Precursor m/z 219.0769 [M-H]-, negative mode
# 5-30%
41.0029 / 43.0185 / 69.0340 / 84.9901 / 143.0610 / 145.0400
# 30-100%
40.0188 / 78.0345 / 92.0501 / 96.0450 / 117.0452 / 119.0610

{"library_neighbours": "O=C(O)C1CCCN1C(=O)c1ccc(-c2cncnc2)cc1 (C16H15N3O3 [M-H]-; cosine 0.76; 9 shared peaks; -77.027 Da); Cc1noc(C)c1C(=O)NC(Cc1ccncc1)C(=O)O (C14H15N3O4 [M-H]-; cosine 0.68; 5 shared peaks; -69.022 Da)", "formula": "C11H12N2O3", "groups": "carboxylic acid, amide, pyridine, pyrrolidine", "smiles": "O=C(c1ccncc1)N1CCCC1C(=O)O", "instrument": "Orbitrap ID-X", "collision_energy": "NCE 60%"}
